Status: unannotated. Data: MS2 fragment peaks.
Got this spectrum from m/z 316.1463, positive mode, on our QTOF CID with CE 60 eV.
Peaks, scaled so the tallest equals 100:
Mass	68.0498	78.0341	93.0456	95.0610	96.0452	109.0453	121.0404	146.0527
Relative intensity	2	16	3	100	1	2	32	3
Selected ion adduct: [M+H]+
Which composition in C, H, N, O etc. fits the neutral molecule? C17H18FN3O2
Proposed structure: O=C(NCC1CCOC1c1ccc(F)cc1)Nc1ccncc1
